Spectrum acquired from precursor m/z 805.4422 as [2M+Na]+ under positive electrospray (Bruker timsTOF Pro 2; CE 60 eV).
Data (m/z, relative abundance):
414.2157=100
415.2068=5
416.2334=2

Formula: C24H29N3O2
Precursor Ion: C48H58N6NaO4+
